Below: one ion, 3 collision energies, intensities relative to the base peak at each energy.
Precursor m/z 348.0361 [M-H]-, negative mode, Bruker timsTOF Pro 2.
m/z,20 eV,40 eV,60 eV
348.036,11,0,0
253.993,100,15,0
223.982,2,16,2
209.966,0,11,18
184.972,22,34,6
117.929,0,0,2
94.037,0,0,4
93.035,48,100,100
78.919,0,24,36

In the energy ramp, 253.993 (C9H9BrN3O-) starts as the base peak and 93.035 (C6H5O-) ends as it.
1. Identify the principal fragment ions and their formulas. 253.993 C9H9BrN3O-, 223.982 C8H7BrN3-, 209.966 C7H5BrN3-, 184.972 C6H6BrN2-, 93.035 C6H5O-, 78.919 Br-
2. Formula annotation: C15H16BrN3O2
3. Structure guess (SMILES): O=C(NCCOc1ccccc1)c1[nH]nc(C2CC2)c1Br
